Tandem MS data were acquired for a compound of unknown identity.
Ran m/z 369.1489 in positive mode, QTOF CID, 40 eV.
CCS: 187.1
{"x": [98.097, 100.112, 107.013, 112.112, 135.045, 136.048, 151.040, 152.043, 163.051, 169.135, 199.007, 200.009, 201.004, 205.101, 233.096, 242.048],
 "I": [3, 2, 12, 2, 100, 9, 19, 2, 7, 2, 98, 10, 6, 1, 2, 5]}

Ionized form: [M+H]+. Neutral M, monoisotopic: 368.1406. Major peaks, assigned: 242.048 C10H12NO4S+, 199.007 C8H7O4S+, 135.045 C8H7O2+, 107.013 C6H3O2+, 98.097 C6H12N+. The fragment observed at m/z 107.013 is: C6H3O2+. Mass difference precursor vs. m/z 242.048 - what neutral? C7H13NO. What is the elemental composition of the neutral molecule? C17H24N2O5S. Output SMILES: C1COc2ccc(S(=O)(=O)N(C)CC(=O)N3CCCC(C)C3)cc2O1.
